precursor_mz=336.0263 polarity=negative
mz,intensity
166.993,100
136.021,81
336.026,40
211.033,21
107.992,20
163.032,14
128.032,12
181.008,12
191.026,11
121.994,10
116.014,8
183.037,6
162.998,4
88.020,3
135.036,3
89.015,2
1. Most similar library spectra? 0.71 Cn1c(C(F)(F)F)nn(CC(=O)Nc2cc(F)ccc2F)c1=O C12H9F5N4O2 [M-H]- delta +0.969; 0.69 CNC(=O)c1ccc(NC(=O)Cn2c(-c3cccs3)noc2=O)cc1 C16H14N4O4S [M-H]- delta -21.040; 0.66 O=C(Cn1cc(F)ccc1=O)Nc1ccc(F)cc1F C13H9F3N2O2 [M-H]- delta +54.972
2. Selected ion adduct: [M-H]-
3. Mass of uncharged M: 337.0333
4. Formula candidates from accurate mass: C14H9F2N3O3S (+0.9 ppm), C9H12F5N3OS2 (-1.8 ppm), C11H10F3N3O4S (-2.5 ppm), C13H11N3O6S (-9.7 ppm); 105 CHNOPSFCl formulas within 10 ppm
5. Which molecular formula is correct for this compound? C14H9F2N3O3S
6. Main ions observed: 166.993 C6H3N2O2S-; 136.021 C7H3FNO-; 128.032 C6H4F2N-; 121.994 C5H2N2S-; 116.014 C7H2NO-
7. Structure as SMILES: O=C(Cn1c(-c2cccs2)noc1=O)Nc1ccc(F)cc1F
8. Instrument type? Bruker timsTOF Pro 2
9. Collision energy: 20/40/60 eV combined
10. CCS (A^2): 168.4
